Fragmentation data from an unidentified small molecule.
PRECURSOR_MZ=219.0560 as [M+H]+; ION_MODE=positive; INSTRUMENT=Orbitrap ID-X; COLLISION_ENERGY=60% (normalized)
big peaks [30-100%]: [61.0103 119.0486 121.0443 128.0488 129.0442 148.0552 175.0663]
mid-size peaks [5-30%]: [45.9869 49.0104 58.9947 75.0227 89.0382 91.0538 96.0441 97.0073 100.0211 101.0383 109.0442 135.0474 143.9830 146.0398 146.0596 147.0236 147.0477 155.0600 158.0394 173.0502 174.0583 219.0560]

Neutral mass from [M+H]+: 219.0560 - 1.0073 = 218.0487 Da.
The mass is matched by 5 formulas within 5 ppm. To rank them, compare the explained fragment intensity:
C11H7FN2O2 -2.0 ppm, 84%
C14H6N2O +3.3 ppm, 30%
C12H11O2P -4.3 ppm, 29%
A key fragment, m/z 175.0663, matches C10H8FN2+ derived from C11H7FN2O2 and has no counterpart in C14H6N2O.
We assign C11H7FN2O2, which fits the MS/MS peaks best (-2.0 ppm; RDBE = 9).
So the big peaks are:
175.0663 C10H8FN2+, loss of carbon dioxide (CO2)
174.0583 C10H7FN2+, loss of CHO2
173.0502 C10H6FN2+, loss of formic acid (or H2O + CO) (CH2O2)
158.0394 C10H5FN+, loss of CH3NO2
155.0600 C10H7N2+, loss of CHFO2
109.0442 C7H6F+, loss of C4H2N2O2; fluorobenzyl
75.0227 C6H3+, loss of C5H5FN2O2
Substructures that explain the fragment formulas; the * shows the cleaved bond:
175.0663 *c1ccc(-c2cncnc2)cc1F
174.0583 *c1ccc(-c2cncnc2)cc1F
173.0502 *c1ccc(-c2cncnc2)cc1F
155.0600 *c1ccc(-c2cncnc2)cc1*
Compound: 2-fluoro-4-(pyrimidin-5-yl)benzoic acid. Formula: C11H7FN2O2. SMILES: O=C(O)c1ccc(-c2cncnc2)cc1F.
